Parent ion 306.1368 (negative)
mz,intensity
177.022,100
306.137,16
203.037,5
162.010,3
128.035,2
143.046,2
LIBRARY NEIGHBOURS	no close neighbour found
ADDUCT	[M-H]-
NEUTRAL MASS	307.1451
FORMULA	C16H22ClN3O
SMILES	CC(CCCNCCO)Nc1ccnc2cc(Cl)ccc12
NAME	Cletoquine
INSTRUMENT	Orbitrap ID-X
COLLISION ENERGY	NCE 45
